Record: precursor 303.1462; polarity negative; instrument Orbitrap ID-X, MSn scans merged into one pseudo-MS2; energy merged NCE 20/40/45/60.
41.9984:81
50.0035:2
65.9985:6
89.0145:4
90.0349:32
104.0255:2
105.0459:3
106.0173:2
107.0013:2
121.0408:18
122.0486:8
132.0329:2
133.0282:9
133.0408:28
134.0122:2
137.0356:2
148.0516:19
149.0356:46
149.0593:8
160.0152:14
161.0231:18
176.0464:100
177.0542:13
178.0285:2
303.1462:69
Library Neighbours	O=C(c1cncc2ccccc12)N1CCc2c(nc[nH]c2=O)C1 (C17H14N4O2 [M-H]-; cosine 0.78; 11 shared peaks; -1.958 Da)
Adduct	[M-H]-
Candidate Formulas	C15H20N4O3 (-0.2 ppm), C11H24F3N2O2P (+2.4 ppm), C10H21ClN8O (+2.6 ppm), C9H21N8O2P (+3.2 ppm), C10H20F4N4O2 (+4.1 ppm); 12 CHNOPSFCl formulas within 5 ppm
Formula	C15H20N4O3
Rdbe	8
Smiles	CC1CCN(C(=O)C(=O)N2CCc3c(nc[nH]c3=O)C2)CC1
